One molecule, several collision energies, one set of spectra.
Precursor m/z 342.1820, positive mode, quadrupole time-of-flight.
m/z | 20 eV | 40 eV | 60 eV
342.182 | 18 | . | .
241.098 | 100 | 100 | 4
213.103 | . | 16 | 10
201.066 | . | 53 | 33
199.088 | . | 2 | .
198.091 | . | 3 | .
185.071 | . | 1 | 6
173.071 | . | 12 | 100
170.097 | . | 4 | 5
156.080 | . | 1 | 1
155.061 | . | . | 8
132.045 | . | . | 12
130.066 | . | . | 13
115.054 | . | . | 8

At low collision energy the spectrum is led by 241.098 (C14H13N2O2+); at high energy, 173.071 (C10H9N2O+) takes over.
Question: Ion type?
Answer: [M+H]+
Question: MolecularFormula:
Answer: C19H23N3O3
Question: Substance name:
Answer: 3-(3-cyclopropyl-4-oxo-3,4-dihydroquinazolin-2-yl)-N-[(oxolan-2-yl)methyl]propanamide
Question: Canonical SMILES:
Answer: O=C(CCc1nc2ccccc2c(=O)n1C1CC1)NCC1CCCO1
